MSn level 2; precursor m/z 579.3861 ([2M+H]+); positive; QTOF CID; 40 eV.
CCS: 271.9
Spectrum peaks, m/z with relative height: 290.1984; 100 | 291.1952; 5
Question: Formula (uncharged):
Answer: C15H23N5O
Question: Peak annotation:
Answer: 290.1984 C15H24N5O+
Question: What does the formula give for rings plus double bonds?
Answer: 7
